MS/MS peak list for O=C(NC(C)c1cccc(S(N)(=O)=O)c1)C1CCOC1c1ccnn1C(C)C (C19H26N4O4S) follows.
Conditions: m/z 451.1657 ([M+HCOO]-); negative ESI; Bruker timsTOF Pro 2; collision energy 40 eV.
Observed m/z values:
FAINT (<5%):
156.0121 374.1168
MODERATE (5-30%):
225.0335 267.0803 333.1024 387.1497
INTENSE (>30%):
375.1493 405.1588
